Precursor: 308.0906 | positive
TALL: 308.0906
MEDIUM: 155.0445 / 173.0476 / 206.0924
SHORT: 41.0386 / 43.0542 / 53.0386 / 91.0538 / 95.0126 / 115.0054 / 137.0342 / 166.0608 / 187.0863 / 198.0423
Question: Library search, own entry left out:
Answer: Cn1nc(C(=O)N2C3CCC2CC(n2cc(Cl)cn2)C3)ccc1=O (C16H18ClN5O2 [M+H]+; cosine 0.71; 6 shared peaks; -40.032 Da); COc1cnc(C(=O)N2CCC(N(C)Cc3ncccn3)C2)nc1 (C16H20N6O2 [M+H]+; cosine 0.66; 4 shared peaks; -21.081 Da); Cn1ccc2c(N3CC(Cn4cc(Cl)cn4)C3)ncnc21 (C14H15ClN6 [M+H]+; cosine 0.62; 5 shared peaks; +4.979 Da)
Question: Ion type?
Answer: [M+H]+
Question: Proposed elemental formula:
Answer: C13H14ClN5O2
Question: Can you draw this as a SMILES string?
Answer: Cn1nc(C(=O)N2CC(Cn3cc(Cl)cn3)C2)ccc1=O
Question: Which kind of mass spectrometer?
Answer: Orbitrap ID-X, MSn scans merged into one pseudo-MS2
Question: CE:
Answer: merged NCE 20/30/40/60
